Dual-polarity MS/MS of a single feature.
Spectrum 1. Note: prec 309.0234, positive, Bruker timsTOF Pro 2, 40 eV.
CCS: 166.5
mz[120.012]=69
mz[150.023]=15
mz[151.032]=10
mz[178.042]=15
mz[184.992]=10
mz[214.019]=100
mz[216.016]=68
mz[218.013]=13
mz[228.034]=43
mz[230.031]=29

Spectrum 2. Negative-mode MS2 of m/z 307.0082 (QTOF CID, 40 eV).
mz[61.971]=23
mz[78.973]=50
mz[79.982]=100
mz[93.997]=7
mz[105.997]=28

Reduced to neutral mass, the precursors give 308.0161 from 309.0234 as [M+H]+, 308.0155 from 307.0082 as [M-H]-.
Question: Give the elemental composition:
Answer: C11H14Cl2N2O2S
Question: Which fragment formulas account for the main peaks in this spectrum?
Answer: from the [M+H]+ precursor, 228.034 C11H12Cl2N+, 214.019 C10H10Cl2N+, 178.042 C10H9ClN+, 150.023 C9H7Cl+, 120.012 C3H6NO2S+
Question: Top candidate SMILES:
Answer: c12c(Cl)cc(Cl)cc1CCN(CCS(N)(=O)=O)C2
